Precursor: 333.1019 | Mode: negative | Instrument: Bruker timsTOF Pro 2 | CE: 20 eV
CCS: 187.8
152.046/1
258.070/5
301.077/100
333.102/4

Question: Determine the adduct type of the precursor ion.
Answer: [M-H]-
Question: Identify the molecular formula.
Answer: C15H18N4O3S
Question: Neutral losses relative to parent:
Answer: CH4O (methanol) to 301.077
Question: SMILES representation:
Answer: COC(=O)NC(C)(C)C(=O)Nc1nnc(Cc2ccccc2)s1
